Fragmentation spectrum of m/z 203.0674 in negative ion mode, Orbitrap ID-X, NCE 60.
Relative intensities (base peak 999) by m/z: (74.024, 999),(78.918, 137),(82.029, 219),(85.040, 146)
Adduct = [M-H]-
Formula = C7H12N2O5
Smiles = NC(CCC(=O)NCC(=O)O)C(=O)O
Name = gamma-Glu-Gly
